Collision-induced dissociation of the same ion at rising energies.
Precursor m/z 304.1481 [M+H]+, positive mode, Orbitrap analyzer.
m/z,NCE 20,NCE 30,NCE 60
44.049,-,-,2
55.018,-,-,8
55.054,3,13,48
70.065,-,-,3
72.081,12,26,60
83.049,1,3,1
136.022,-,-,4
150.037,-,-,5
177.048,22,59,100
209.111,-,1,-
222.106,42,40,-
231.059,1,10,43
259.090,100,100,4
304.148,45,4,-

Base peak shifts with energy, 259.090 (C14H15N2OS+) first, then 177.048 (C9H9N2S+) at the top of the ramp.
1. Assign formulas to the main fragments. 259.090 C14H15N2OS+, 231.059 C12H11N2OS+, 222.106 C11H16N3S+, 177.048 C9H9N2S+, 72.081 C4H10N+, 55.054 C4H7+
2. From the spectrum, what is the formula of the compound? C16H21N3OS
3. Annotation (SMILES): CN(C)CCN(C(=O)C1CCC1)c1nc2ccccc2s1
